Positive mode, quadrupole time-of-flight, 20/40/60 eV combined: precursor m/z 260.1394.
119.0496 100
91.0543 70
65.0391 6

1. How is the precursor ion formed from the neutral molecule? [M+H]+
2. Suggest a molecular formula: C14H17N3O2
3. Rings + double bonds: 8
4. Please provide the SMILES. Cc1noc(C(C)(C)NC(=O)c2ccccc2C)n1
